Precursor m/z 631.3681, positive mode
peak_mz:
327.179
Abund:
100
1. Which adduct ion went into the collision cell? [2M+Na]+
2. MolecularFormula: C16H24N4O2
3. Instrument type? Bruker timsTOF Pro 2
4. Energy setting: stepped 20/40/60 eV
5. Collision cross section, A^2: 243.0
